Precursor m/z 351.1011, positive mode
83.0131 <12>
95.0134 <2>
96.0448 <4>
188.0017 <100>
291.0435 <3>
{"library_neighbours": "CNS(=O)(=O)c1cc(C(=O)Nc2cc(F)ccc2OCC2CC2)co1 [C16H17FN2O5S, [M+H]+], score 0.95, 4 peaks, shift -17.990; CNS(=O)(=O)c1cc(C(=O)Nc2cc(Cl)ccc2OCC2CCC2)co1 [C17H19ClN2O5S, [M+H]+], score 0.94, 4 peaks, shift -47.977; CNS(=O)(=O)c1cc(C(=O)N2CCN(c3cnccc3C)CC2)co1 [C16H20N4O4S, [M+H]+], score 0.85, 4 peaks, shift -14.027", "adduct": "[M+H]+", "formula": "C16H18N2O5S", "precursor_ion": "C16H19N2O5S+", "fragments": "291.0435 C13H11N2O4S+, 188.0017 C6H6NO4S+", "smiles": "CNS(=O)(=O)c1cc(C(=O)Nc2ccccc2OCC2CC2)co1", "instrument": "Bruker timsTOF Pro 2", "collision_energy": "40 eV", "ccs": "185.0"}
